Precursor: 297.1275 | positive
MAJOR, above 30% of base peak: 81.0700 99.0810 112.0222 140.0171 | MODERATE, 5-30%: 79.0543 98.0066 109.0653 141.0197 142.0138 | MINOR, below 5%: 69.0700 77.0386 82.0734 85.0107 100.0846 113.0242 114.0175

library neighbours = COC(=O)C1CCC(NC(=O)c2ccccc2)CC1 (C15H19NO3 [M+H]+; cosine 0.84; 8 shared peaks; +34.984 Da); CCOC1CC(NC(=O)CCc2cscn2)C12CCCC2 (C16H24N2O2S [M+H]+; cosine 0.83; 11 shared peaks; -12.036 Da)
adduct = [M+H]+
formula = C14H20N2O3S
fragments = 140.0171 C6H6NOS+, 112.0222 C5H6NS+, 99.0810 C6H11O+, 81.0700 C6H9+, 79.0543 C6H7+
smiles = COC(=O)CC(C)(NC(=O)CCc1cscn1)C1CC1
instrument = Bruker timsTOF Pro 2
collision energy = 40 eV
ccs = 169.0
